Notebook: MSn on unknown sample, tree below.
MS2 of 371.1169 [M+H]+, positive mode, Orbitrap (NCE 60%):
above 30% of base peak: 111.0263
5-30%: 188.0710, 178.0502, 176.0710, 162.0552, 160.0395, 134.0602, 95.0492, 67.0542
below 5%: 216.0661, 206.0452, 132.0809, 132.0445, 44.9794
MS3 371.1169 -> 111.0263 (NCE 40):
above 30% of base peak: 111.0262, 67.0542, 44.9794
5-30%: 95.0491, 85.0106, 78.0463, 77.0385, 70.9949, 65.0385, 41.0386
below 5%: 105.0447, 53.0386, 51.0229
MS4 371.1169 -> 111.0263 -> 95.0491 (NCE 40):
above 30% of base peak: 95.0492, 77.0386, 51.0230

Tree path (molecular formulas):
C18H19N4O3S+ -(C12H12N4O3)-> C6H7S+
formula	C18H18N4O3S
smiles	Cc1c(C(=O)NC(C)c2ccsc2)nnn1-c1ccc2c(c1)OCCO2
